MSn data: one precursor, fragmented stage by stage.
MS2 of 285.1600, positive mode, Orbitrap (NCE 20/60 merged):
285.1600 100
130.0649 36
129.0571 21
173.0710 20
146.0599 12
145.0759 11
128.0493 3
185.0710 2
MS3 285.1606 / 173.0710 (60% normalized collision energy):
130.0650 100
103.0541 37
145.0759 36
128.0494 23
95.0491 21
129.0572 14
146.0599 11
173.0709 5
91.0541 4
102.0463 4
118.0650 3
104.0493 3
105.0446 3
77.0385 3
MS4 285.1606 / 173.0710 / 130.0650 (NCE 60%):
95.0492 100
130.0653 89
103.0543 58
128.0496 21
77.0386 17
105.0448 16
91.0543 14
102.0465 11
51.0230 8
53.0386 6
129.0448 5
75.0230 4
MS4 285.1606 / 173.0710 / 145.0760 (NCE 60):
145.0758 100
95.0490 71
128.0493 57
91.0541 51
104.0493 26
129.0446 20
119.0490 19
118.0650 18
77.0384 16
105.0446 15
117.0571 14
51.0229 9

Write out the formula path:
C17H21N2O2+, minus C7H12O gives C10H9N2O+, minus CHNO gives C9H8N+
C17H21N2O2+, minus C7H12O gives C10H9N2O+, minus CO gives C9H9N2+
- Adduct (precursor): [M+H]+
- What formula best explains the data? C17H20N2O2
- Which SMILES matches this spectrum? O=C(NCC1(CO)CCCC1)c1ccnc2ccccc12
